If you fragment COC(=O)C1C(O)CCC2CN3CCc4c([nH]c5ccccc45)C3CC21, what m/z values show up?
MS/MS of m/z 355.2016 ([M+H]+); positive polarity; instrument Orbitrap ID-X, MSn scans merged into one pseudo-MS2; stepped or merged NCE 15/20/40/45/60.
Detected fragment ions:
144.0806 ... 100
355.2013 ... 72
115.0542 ... 16
117.0698 ... 15
143.0729 ... 14
91.0541 ... 13
212.1282 ... 12
117.0573 ... 10
